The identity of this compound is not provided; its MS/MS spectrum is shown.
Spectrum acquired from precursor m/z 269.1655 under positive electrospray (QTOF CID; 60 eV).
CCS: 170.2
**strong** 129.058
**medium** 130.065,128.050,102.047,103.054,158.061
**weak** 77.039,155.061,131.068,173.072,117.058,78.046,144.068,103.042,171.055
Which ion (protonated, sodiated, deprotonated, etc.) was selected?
[M+H]+
Which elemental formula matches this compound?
C17H20N2O
SMILES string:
C(NC(=O)c1cccc2ncccc12)C(C)(C)C1CC1
